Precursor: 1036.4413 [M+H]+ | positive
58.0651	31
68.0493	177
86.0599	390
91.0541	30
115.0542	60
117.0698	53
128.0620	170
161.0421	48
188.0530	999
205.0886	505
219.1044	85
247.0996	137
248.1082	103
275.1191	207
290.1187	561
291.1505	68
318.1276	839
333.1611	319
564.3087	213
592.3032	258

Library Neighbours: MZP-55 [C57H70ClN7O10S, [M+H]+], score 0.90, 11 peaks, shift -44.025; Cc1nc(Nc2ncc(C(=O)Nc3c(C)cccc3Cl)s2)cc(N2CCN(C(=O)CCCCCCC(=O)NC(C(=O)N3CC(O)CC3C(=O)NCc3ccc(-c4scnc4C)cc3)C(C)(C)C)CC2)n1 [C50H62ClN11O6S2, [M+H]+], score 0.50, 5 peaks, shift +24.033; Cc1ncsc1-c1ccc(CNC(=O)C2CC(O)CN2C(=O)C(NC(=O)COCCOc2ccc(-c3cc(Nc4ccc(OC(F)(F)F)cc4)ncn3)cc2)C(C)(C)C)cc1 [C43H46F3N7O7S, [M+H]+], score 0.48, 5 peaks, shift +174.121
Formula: C55H66ClN7O9S
Diagnostic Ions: 91.0541 = benzyl/tropylium
Rdbe: 26
Smiles: CC(=O)N1c2ccc(-c3ccc(C(=O)NCCOCCOCCOCC(=O)NC(C(=O)N4CC(O)CC4C(=O)NCc4ccc(-c5scnc5C)cc4)C(C)(C)C)cc3)cc2C(Nc2ccc(Cl)cc2)CC1C
Name: MZP-54
Instrument: Orbitrap ID-X, MSn scans merged into one pseudo-MS2
Collision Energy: merged NCE 15/20/40/60
